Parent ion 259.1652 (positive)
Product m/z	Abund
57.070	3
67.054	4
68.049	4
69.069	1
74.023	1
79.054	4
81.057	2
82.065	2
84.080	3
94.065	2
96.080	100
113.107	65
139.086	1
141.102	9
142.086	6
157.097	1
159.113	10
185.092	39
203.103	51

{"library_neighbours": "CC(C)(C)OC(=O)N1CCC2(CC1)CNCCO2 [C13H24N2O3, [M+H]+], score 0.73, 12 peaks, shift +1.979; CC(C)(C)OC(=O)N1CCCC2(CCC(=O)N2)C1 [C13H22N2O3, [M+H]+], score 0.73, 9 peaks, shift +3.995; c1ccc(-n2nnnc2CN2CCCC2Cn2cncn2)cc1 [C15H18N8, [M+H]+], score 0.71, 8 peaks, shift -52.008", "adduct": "[M+H]+", "formula": "C12H22N2O4", "neutral_losses": "C4H8 (butene) to 203.103", "smiles": "CC(C)(C)OC(=O)N1CCC(C(N)C(=O)O)CC1", "instrument": "Orbitrap ID-X", "collision_energy": "stepped or merged NCE 20/30/60"}
